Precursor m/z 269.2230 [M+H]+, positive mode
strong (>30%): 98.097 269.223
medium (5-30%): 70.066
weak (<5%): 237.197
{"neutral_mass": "268.2151", "candidate_formulas": "C15H28N2O2 (+2.4 ppm), C8H25FN8O (+8.2 ppm)", "formula": "C15H28N2O2", "fragments": "98.097 C6H12N+; 70.066 C4H8N+", "groups": "amide; methoxy; tertiary amine", "smiles": "COC1(C)CC(NC(=O)C2(N(C)C)CCC2)C1(C)C", "instrument": "Bruker timsTOF Pro 2", "collision_energy": "stepped 20/40/60 eV", "ccs": "167.2"}
